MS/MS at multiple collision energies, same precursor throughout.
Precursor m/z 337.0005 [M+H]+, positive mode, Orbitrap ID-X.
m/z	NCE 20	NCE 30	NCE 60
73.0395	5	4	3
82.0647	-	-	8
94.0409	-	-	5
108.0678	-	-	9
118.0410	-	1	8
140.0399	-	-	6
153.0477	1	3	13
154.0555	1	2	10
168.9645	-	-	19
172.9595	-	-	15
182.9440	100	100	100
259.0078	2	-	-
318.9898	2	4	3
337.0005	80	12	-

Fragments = 182.9440 C7H4BrO+, 168.9645 C7H6Br+, 154.0555 C7H10N2S+, 153.0477 C7H9N2S+
Formula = C14H13BrN2OS
Smiles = Cc1cc(C)nc(SCC(=O)c2ccc(Br)cc2)n1
Name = 1-(4-Bromophenyl)-2-[(4,6-dimethylpyrimidin-2-yl)thio]ethanone
